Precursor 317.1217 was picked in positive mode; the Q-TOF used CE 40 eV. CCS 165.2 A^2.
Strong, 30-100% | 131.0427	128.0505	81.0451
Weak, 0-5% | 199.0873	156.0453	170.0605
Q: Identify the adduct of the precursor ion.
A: [M+H]+
Q: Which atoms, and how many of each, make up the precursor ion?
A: C16H15F2N4O+
Q: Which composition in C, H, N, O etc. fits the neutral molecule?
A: C16H14F2N4O
Q: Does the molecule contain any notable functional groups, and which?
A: amide, benzene ring, pyridine, imidazole
Q: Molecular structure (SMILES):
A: CN(Cc1nccn1C(F)F)C(=O)c1ccc2ccccc2n1
Q: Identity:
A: N-{[1-(difluoromethyl)-1H-imidazol-2-yl]methyl}-N-methylquinoline-2-carboxamide
